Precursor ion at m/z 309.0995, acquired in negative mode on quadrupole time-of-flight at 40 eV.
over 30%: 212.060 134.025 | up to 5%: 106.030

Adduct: [M-H]-
Neutral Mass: 310.1066
Formula: C16H14N4O3
Precursor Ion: C16H13N4O3-
Smiles: c1cc(C(=O)Nc2ccc(OCc3nnc(C)o3)cc2)ccn1
Name: N-{4-[(5-methyl-1,3,4-oxadiazol-2-yl)methoxy]phenyl}pyridine-4-carboxamide
